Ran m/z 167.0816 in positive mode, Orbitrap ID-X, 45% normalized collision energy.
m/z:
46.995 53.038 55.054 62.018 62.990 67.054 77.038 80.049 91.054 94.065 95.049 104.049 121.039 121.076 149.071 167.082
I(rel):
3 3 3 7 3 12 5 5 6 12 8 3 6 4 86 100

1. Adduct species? [M+H]+
2. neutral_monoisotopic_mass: 166.0742
3. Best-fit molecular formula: C8H10N2O2
4. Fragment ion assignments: 149.071 C8H9N2O+, 121.076 C7H9N2+, 121.039 C6H5N2O+
5. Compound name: 4,5,6,7-Tetrahydro-1H-indazole-3-carboxylic acid
6. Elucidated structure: O=C(O)c1n[nH]c2c1CCCC2
